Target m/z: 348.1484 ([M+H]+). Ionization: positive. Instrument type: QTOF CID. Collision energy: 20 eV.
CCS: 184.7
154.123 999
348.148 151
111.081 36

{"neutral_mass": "347.1401", "candidate_formulas": "C18H22ClN3O2 (+3.1 ppm), C15H26ClN3O2S (-6.6 ppm), C10H23F2N5O4S (-7.9 ppm), C11H18F5N5O2 (+8.8 ppm), C13H24F3NO4S (+9.5 ppm); 65 CHNOPSFCl formulas within 10 ppm", "formula": "C18H22ClN3O2", "fragments": "154.123 C9H16NO+, 111.081 C7H11O+", "groups": "tertiary amine, benzene ring, pyrrolidine, aryl chloride", "smiles": "c1cc(Cl)ccc1-c1noc(CCN2CCC3(CCCOC3)C2)n1"}
